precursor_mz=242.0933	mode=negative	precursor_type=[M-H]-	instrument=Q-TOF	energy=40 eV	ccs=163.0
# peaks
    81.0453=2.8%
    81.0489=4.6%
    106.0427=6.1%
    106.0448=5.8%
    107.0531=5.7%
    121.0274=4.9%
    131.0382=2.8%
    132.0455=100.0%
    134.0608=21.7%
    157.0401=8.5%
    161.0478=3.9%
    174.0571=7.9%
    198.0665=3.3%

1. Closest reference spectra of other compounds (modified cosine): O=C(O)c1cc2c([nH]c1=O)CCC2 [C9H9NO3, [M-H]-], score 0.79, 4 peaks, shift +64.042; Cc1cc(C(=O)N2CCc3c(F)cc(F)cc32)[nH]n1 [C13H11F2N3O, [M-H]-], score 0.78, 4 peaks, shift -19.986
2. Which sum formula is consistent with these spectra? C13H13N3O2
3. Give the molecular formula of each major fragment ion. 198.0665 C11H8N3O-, 161.0478 C9H7NO2-, 134.0608 C8H8NO-, 132.0455 C8H6NO-, 106.0448 C7H6O-, 106.0427 C5H4N3-
4. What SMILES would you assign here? Cn1cc(C(=O)N2Cc3ccc(O)cc3C2)cn1
